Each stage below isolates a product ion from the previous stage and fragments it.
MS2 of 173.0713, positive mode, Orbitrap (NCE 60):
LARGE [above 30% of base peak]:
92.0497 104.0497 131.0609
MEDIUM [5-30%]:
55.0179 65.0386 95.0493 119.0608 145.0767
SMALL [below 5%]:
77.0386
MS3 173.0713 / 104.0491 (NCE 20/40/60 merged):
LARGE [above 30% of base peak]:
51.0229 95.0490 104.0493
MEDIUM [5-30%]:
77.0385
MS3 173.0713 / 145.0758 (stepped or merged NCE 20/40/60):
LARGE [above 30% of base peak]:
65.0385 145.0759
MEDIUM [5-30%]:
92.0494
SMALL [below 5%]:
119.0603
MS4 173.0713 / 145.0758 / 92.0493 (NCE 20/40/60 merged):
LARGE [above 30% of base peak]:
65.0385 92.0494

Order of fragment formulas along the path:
C10H9N2O+, minus CO gives C9H9N2+, minus C3H3N gives C6H6N+
Adduct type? [M+H-H2O]+. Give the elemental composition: C10H10N2O2. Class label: Organoheterocyclic compounds / Benzimidazoles. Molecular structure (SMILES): O=C(O)CCc1nc2ccccc2[nH]1. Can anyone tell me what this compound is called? Procodazole.
